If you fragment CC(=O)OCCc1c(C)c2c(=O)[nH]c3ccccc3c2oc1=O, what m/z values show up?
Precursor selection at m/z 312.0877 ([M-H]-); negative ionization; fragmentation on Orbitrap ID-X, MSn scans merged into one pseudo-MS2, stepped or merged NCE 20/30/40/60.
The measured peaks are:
59.0132;0.200 "C2H3O2-"
179.0733;0.080
208.0758;0.177 "C14H10NO-"
224.0705;0.100 "C14H10NO2-"
252.0652;1.000 "C15H10NO3-"
312.0869;0.240 "C17H14NO5-"
